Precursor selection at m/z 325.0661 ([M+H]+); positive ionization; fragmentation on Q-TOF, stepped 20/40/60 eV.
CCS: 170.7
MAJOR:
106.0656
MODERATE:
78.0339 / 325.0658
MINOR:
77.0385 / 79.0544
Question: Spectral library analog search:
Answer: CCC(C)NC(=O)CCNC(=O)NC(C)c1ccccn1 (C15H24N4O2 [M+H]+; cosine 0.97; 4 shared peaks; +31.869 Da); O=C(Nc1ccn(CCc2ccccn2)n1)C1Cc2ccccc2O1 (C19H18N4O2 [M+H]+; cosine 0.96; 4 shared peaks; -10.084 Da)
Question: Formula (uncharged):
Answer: C14H13FN2O4S
Question: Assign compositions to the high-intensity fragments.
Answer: 106.0656 C7H8N+; 78.0339 C5H4N+
Question: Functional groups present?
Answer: carboxylic acid, sulfonamide, benzene ring, pyridine, aryl fluoride
Question: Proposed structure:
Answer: CC(NS(=O)(=O)c1ccc(F)c(C(=O)O)c1)c1ccccn1
